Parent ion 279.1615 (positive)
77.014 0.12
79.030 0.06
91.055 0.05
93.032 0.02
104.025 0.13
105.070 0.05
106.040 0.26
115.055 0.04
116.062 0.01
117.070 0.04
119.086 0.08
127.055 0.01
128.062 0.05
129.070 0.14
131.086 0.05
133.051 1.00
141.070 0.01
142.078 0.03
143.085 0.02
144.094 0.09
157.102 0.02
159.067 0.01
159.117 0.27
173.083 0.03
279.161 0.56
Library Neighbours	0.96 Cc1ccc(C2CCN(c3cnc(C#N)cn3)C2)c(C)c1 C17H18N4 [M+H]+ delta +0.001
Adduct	[M+H]+
Candidate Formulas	C17H18N4 (+3.9 ppm), C9H19F5N4 (+4.4 ppm), C15H28Cl2 (-9.3 ppm); 16 CHNOPSFCl formulas within 10 ppm
Formula	C17H18N4
Smiles	Cc1cc(C)cc(C2CCN(c3cnc(C#N)cn3)C2)c1
Instrument	Bruker timsTOF Pro 2
Collision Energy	20/40/60 eV combined
